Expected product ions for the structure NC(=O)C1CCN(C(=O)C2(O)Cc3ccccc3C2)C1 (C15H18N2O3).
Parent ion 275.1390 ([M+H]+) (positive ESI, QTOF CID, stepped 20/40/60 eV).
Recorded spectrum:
Product m/z rel_int     ion
===================================
86.0610     63          C4H8NO+
96.0454     96          C5H6NO+
98.0611     707         C5H8NO+
105.0708    91          C8H9+
113.0719    44          C5H9N2O+
115.0552    266         C9H7+
115.0875    243         C5H11N2O+
124.0404    449         C6H6NO2+
133.0655    172         C9H9O+
141.0667    999         C6H9N2O2+
143.0499    657         C10H7O+
257.1295    149         C15H17N2O2+
275.1395    225         C15H19N2O3+
